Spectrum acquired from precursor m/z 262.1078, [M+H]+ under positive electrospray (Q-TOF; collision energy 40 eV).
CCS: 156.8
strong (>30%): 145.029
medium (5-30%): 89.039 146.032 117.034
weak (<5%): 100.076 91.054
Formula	C14H15NO4
Name	4-[(1-benzofuran-3-yl)formamido]pentanoic acid
Smiles	CC(CCC(=O)O)NC(=O)c1coc2ccccc12
